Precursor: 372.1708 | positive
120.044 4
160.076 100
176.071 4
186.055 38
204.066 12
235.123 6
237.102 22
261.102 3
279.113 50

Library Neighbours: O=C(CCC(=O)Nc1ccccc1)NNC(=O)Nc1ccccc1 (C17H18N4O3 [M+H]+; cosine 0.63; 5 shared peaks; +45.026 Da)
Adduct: [M+H]+
Neutral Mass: 371.1634
Formula: C23H21N3O2
Smiles: CC1(CC(=O)Nc2ccccc2)Nc2ccccc2C(=O)N1c1ccccc1
Instrument: Orbitrap ID-X
Collision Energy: 20% (normalized)
